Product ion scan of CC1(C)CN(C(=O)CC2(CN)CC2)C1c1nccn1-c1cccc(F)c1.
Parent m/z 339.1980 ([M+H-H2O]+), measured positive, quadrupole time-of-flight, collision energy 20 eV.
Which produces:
81.070 6
82.065 2
123.094 32
217.114 100
218.107 3
339.199 24
CCS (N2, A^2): 181.3
